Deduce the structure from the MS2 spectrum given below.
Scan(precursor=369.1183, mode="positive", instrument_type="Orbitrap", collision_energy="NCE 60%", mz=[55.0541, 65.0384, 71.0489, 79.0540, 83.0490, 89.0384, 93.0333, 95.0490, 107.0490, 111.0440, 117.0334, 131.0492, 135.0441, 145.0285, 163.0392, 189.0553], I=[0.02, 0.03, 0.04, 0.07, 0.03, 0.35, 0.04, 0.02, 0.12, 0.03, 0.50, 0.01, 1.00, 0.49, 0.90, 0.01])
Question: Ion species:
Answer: [M+H]+
Question: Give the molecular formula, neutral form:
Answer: C17H20O9
Question: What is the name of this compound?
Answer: Methyl chlorogenate
Question: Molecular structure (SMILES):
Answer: COC(=O)C1(O)CC(O)C(O)C(OC(=O)C=Cc2ccc(O)c(O)c2)C1
Question: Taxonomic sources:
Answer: Sinoadina racemosa, Chimarrhis turbinata, Centaurea bracteata and 15 more
